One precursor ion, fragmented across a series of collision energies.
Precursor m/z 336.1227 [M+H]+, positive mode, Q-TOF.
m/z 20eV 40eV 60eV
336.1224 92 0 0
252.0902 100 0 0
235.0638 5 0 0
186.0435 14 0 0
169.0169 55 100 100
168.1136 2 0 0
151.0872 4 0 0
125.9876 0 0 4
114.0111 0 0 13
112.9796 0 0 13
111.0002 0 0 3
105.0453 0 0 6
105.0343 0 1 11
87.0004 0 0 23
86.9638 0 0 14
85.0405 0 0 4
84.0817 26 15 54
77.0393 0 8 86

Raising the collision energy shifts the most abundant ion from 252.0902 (C12H15ClN3O+) to 169.0169 (C7H6ClN2O+).
FORMULA	C15H18ClN5O2
SMILES	O=C(NC1CCCC1Oc1cn[nH]c1)c1[nH]nc(C2CC2)c1Cl
NAME	4-chloro-3-cyclopropyl-N-[(1S,2R)-2-(1H-pyrazol-4-yloxy)cyclopentyl]-1H-pyrazole-5-carboxamide
